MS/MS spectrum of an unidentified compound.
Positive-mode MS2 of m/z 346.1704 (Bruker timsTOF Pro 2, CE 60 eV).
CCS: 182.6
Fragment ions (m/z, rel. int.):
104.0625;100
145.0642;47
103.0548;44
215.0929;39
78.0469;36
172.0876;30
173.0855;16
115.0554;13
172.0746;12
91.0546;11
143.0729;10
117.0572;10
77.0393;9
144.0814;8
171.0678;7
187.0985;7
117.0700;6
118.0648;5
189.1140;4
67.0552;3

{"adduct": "[M+H]+", "neutral_mass": "345.1623", "precursor_ion": "C17H24N5OS+", "fragments": "215.0929 C11H11N4O+, 104.0625 C8H8+, 103.0548 C8H7+", "diagnostic_ions": "91.0546 = benzyl/tropylium; 77.0393 = phenyl", "formula": "C17H23N5OS", "rdbe": "9", "groups": "urea; thioether; benzene ring", "smiles": "CSC1(CNC(=O)NC(C)c2ccc(-n3ccnn3)cc2)CCC1", "name": "3-{[1-(methylsulfanyl)cyclobutyl]methyl}-1-{1-[4-(1H-1,2,3-triazol-1-yl)phenyl]ethyl}urea"}
